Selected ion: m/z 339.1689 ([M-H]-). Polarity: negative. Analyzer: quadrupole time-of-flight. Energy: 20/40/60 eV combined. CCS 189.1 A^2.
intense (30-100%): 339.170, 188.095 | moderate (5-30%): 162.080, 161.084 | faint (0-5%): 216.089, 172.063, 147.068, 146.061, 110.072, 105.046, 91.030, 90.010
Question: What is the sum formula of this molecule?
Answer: C16H20N8O
Question: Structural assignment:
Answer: Cc1cc(N2CCC(Nc3nc(C)nc4c3cnn4C)C2=O)n(C)n1
Question: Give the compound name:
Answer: 1-(1,3-dimethyl-1H-pyrazol-5-yl)-3-({1,6-dimethyl-1H-pyrazolo[3,4-d]pyrimidin-4-yl}amino)pyrrolidin-2-one
